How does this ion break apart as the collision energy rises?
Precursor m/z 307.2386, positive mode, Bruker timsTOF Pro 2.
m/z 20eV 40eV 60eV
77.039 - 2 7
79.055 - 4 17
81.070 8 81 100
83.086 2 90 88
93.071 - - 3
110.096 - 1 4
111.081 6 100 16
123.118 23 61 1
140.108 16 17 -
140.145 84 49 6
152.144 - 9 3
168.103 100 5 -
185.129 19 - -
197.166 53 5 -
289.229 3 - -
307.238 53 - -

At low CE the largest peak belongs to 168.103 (C9H14NO2+); by high CE, 81.070 (C6H9+) is largest.
1. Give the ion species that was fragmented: [M+H-H2O]+
2. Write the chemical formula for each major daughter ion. 197.166 C11H21N2O+; 185.129 C9H17N2O2+; 168.103 C9H14NO2+; 140.145 C9H18N+; 140.108 C8H14NO+; 123.118 C9H15+; 111.081 C7H11O+; 83.086 C6H11+
3. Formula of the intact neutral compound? C18H32N2O3
4. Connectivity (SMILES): CC(O)(CNC(=O)CNC(=O)CC1CCCC1)C1CCCCC1
5. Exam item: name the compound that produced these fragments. N-(2-cyclohexyl-2-hydroxypropyl)-2-(2-cyclopentylacetamido)acetamide
